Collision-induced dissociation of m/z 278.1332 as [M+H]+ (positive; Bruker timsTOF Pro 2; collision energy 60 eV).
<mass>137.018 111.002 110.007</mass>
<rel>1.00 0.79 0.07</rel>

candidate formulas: C12H24NO2PS (-2.2 ppm), C14H19N3OS (+3.8 ppm), C8H19ClF3N5 (-7.9 ppm); 20 CHNOPSFCl formulas within 10 ppm
formula: C14H19N3OS
fragments: 137.018 C6H5N2S+
groups: alcohol, tertiary amine, piperidine, imidazole, thiazole
smiles: OC1C2CCCC1CN(Cc1cn3ccsc3n1)C2
name: 3-({imidazo[2,1-b][1,3]thiazol-6-yl}methyl)-3-azabicyclo[3.3.1]nonan-9-ol
